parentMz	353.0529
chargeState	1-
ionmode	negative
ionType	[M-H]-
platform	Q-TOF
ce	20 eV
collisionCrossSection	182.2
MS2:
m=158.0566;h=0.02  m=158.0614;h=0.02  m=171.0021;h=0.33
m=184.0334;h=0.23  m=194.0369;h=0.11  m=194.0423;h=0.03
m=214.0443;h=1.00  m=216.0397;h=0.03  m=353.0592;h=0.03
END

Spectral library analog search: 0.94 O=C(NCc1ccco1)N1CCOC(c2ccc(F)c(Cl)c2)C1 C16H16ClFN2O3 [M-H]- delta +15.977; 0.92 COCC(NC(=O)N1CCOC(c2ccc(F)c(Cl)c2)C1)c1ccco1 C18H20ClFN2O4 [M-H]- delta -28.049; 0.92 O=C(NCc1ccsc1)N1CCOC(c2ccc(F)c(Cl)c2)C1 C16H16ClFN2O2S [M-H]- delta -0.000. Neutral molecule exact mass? 354.0605. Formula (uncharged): C16H16ClFN2O2S. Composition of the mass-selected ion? C16H15ClFN2O2S-. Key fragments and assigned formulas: 214.0443 C10H10ClFNO-; 194.0369 C10H9ClNO-; 184.0334 C9H8ClFN-. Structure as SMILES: O=C(NCc1cccs1)N1CCOC(c2ccc(F)c(Cl)c2)C1.
